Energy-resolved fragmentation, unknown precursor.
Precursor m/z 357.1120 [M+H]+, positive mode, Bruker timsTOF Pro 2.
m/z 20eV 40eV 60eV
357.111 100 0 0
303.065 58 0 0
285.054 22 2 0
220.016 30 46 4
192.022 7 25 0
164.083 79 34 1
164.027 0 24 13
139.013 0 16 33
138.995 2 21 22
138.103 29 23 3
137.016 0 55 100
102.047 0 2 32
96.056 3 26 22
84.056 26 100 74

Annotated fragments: 303.065 C14H12ClN4O2+, 285.054 C14H10ClN4O+, 220.016 C11H7ClNO2+, 192.022 C10H7ClNO+, 164.083 C8H10N3O+, 164.027 C9H7ClN+, 138.103 C7H12N3+, 96.056 C4H6N3+
Molecular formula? C18H17ClN4O2
Resolved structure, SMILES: O=C(Cc1coc(-c2ccc(Cl)cc2)n1)Nc1ccnn1CC1CC1
